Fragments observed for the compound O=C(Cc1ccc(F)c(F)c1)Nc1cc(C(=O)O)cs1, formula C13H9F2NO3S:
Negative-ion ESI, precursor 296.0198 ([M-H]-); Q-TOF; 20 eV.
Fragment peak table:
98.007 [43] (C4H4NS-), 151.036 [2], 153.016 [4] (C8H3F2O-), 168.993 [10], 192.063 [29], 194.042 [19], 209.024 [2], 218.042 [5], 224.035 [7], 252.030 [100] (C12H8F2NOS-), 296.020 [11] (C13H8F2NO3S-)
CCS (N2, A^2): 164.0
